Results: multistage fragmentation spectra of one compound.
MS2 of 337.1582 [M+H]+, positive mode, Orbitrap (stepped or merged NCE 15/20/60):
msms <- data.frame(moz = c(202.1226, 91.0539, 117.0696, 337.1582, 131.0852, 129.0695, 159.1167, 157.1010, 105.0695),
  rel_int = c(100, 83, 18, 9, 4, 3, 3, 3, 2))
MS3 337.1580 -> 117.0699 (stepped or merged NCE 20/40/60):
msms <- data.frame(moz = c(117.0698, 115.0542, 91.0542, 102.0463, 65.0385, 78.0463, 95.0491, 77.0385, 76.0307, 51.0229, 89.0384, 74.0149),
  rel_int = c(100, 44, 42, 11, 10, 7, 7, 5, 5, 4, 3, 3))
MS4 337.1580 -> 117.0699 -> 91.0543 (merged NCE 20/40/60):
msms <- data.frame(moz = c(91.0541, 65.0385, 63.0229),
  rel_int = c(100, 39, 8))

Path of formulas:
C17H25N2O3S+ -(C8H16N2O3S)-> C9H9+ -(C2H2)-> C7H7+
Neutral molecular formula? C17H24N2O3S. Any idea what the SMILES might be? O=C(NC1CCS(=O)(=O)C1)N1CCC(Cc2ccccc2)CC1.
